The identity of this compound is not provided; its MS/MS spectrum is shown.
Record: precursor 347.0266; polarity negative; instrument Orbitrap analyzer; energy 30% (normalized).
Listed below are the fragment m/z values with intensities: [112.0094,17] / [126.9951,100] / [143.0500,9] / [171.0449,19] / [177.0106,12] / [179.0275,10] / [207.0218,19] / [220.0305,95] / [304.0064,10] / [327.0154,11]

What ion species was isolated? [M-H]-. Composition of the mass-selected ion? C16H12ClN2O3S-. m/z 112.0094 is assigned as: C4H4N2S-. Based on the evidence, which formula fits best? C16H13ClN2O3S. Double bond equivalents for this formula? 11. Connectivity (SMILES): c1ccc(Cl)c(OCc2ccc(C(=O)Nc3ncc(C)s3)o2)c1. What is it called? 5-[(2-chlorophenoxy)methyl]-N-(5-methyl-1,3-thiazol-2-yl)furan-2-carboxamide.
